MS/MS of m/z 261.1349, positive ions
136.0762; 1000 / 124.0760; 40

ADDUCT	[M+H]+
NEUTRAL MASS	260.1273
CANDIDATE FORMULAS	C13H16N4O2 (+1.1 ppm), C13H24OS2 (+2.9 ppm), C10H20ClF3N2 (+3.5 ppm), C12H20O6 (+6.3 ppm); 11 CHNOPSFCl formulas within 10 ppm
FORMULA	C13H16N4O2
FRAGMENTS	136.0762 C8H10NO+, 124.0760 C7H10NO+
RDBE	8
SMILES	Cc1cc(C)c(CNC(=O)Cn2cccn2)c(=O)[nH]1
NAME	N-[(4,6-dimethyl-2-oxo-1,2-dihydropyridin-3-yl)methyl]-2-(1H-pyrazol-1-yl)acetamide
INSTRUMENT	Bruker timsTOF Pro 2
COLLISION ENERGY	20 eV
CCS	157.6
